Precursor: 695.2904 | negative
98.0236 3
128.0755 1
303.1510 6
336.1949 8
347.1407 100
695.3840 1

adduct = [2M-H]-
formula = C18H21FN2O4
fragments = 347.1407 C18H20FN2O4-, 303.1510 C17H20FN2O2-
smiles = CN1C(=O)CC(C(=O)N2CCC(C(=O)O)CC2)C1c1ccc(F)cc1
instrument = Bruker timsTOF Pro 2
collision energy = 40 eV
ccs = 258.7
